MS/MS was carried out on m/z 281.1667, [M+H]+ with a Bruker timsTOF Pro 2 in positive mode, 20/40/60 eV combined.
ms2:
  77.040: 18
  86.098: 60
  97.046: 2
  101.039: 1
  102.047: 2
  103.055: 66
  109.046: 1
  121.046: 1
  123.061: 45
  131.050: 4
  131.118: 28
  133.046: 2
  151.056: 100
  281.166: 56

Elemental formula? C15H21FN2O2
Functional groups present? amide, tertiary amine, benzene ring, aryl fluoride
SMILES: C(=O)(CN(CC)CC)NC1CCOc2c(F)cccc21
